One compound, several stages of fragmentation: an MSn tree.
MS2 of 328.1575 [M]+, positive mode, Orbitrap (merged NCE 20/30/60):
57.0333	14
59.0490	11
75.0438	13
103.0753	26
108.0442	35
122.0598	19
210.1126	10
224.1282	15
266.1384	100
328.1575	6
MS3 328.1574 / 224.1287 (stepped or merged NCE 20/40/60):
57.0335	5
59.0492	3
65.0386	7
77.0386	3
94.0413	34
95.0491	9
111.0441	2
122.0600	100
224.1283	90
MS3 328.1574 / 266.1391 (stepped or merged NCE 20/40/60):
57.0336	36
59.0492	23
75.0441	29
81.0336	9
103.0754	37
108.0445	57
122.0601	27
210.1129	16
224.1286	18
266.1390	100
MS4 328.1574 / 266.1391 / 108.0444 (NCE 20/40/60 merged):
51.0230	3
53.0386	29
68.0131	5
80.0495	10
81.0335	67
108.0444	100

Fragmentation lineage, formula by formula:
C16H26NO4S+, minus C4H8OS gives C12H18NO3+
C16H26NO4S+, minus C2H6S gives C14H20NO4+, minus C8H14O3 gives C6H6NO+
formula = C16H26NO4S+
class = Benzenoids / Phenol ethers
name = Suplatast
smiles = CCOCC(O)COc1ccc(NC(=O)CC[S+](C)C)cc1
